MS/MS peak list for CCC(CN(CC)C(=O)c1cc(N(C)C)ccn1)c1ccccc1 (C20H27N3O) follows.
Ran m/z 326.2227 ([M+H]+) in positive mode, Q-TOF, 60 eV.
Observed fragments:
91.0546	1.00 (C7H7+)
121.0764	0.99 (C7H9N2+)
106.0530	0.36 (C6H6N2+)
79.0421	0.20 (C5H5N+)
148.0873	0.19 (C8H10N3+)
94.0654	0.17
93.0556	0.15
